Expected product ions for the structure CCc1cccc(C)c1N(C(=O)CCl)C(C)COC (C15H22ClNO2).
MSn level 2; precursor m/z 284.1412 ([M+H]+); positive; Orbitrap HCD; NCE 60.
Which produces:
s (>30%): 133.089 [C9H11N+] 134.096 [C9H12N+] 176.143 [C12H18N+]
m (5-30%): 45.033 [C2H5O+] 48.984 [CH2Cl+] 73.065 [C4H9O+] 76.979 [C2H2ClO+] 91.054 [C7H7+] 117.070 [C9H9+] 120.081 132.081 [C9H10N+] 146.096 [C10H12N+] 158.096 [C11H12N+] 160.112 [C11H14N+] 184.052 [C9H11ClNO+] 252.115 [C14H19ClNO+]
